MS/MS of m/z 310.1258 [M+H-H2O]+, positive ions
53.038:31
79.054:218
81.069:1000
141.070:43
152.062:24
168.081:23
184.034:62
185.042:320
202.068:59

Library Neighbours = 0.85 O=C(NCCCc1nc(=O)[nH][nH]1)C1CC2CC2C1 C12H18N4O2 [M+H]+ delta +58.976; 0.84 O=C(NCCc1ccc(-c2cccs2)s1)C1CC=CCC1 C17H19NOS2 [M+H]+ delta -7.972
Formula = C19H21NO2S
Precursor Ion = C19H20NOS+
Smiles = O=C(NCC(O)c1ccc(-c2cccs2)cc1)C1CC=CCC1
Instrument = Orbitrap ID-X
Collision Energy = NCE 60%
